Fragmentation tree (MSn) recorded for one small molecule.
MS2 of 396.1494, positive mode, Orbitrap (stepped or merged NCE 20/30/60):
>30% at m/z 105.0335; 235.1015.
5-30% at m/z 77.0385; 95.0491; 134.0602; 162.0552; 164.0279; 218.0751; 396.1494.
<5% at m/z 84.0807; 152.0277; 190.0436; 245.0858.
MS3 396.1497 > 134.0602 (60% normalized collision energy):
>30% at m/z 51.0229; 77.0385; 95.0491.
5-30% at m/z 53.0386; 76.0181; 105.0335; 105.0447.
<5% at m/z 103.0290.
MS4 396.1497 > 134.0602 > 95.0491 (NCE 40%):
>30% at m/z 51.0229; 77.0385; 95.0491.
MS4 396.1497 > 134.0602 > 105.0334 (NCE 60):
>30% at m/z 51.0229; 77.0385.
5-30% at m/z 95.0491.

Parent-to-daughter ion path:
C20H22N5O2S+ -(C12H14N4OS)-> C8H8NO+ -(C2HN)-> C6H7O+
C20H22N5O2S+ -(C12H14N4OS)-> C8H8NO+ -(CH3N)-> C7H5O+
1. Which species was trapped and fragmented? [M+H]+
2. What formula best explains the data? C20H21N5O2S
3. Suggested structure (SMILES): O=C(CNC(=O)c1ccccc1)NC1CCN(c2nc3cccnc3s2)CC1
